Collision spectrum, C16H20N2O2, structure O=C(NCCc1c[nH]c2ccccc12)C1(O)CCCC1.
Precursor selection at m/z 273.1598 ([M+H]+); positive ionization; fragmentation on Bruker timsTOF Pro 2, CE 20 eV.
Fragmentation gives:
95.0503; 3 <C6H7O+> / 144.0817; 100 <C10H10N+> / 161.1080; 3 <C10H13N2+> / 187.0873; 17 <C11H11N2O+> / 210.1288; 10 / 227.1549; 4 <C15H19N2+> /
238.1231; 6 <C16H16NO+> / 255.1501; 14 <C16H19N2O+> / 273.1602; 4 <C16H21N2O2+>
